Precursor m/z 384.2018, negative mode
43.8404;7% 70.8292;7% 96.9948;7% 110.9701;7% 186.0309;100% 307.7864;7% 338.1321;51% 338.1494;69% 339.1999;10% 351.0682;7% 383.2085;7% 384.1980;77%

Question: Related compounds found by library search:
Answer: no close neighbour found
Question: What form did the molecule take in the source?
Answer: [M-H]-
Question: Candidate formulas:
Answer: C18H26F3N5O (+0.3 ppm), C15H33ClFN5OS (+3.2 ppm), C18H29F2N5S (-5.4 ppm), C12H29ClFN9O2 (-6.8 ppm); 50 CHNOPSFCl formulas within 10 ppm
Question: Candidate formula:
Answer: C18H26F3N5O
Question: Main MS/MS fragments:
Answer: 338.1321 C16H17F3N4O-
Question: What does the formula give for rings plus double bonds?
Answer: 7
Question: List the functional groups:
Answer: urea; pyridine; trifluoromethyl
Question: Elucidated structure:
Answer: CC(C)CN(CC(C)(C)C)C(=O)NCc1nnc2ccc(C(F)(F)F)cn12
Question: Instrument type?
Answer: Bruker timsTOF Pro 2
Question: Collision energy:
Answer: 20/40/60 eV combined
Question: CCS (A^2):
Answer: 195.7
